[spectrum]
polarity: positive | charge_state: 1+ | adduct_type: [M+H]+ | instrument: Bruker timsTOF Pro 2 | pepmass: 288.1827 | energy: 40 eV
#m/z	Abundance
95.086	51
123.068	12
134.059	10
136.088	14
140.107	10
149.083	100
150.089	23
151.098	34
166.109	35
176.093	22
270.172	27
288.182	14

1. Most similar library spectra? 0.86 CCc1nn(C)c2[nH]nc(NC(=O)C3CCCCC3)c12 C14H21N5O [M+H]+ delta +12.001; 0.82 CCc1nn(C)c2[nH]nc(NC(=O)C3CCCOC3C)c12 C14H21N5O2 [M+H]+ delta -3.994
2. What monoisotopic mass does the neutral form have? 287.1746
3. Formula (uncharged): C15H21N5O
4. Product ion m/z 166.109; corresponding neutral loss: C8H10O
5. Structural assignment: CCc1nn(C)c2[nH]nc(NC(=O)C3CC4CCC3C4)c12
